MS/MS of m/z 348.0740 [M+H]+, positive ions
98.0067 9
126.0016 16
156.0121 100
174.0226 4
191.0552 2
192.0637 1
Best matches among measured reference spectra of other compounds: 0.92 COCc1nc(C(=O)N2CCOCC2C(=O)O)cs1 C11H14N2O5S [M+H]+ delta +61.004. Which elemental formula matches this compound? C12H12F3N5O2S. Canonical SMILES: COCc1nc(C(=O)N2CCn3c(nnc3C(F)(F)F)C2)cs1. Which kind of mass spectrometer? Bruker timsTOF Pro 2. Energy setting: 40 eV. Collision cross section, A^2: 166.2.
